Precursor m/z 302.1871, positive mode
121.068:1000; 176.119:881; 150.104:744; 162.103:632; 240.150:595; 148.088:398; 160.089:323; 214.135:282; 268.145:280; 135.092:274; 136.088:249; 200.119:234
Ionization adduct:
[M+H]+
Uncharged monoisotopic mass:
301.1790
Which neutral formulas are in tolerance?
C14H24FN3O3 (-1.1 ppm), C17H23N3O2 (+2.6 ppm), C16H28ClNO2 (-3.4 ppm); 15 CHNOPSFCl formulas within 10 ppm
Molecular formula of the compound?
C17H23N3O2
Which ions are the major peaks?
268.145 C16H18N3O+; 240.150 C15H18N3+; 214.135 C13H16N3+; 176.119 C10H14N3+; 162.103 C9H12N3+; 160.089 C9H10N3+; 150.104 C8H12N3+; 148.088 C8H10N3+
Output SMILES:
COc1ccc(Cc2c(C)nc(N(C)CCO)nc2C)cc1
Which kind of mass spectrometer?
Bruker timsTOF Pro 2
Collision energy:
60 eV
Collision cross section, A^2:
176.3
